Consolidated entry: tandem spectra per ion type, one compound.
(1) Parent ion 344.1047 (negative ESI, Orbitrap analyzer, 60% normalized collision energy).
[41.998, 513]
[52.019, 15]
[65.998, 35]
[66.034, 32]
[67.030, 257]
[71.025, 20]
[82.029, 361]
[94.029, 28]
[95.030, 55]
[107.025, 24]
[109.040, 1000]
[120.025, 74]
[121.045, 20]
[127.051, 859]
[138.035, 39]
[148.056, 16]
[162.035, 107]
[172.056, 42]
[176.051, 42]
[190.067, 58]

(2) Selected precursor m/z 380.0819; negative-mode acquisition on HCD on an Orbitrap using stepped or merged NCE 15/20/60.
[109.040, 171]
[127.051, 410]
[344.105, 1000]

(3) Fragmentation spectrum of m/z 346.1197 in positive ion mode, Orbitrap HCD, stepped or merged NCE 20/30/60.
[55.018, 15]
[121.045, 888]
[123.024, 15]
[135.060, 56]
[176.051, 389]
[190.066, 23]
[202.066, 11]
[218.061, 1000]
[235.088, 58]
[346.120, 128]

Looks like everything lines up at 345.1120 from 344.1047 as [M-H]-; 345.1125 from 380.0819 as [M+Cl]-; 345.1124 from 346.1197 as [M+H]+ neutral.
Which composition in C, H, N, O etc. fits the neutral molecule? C17H16FN3O4
Assign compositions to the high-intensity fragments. from the [M+Cl]- precursor, 344.105 C17H15FN3O4-, 127.051 C5H7N2O2-, 109.040 C5H5N2O-
Assigned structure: O=C1CCC(NC(=O)CCc2ncc(-c3ccc(F)cc3)o2)C(=O)N1
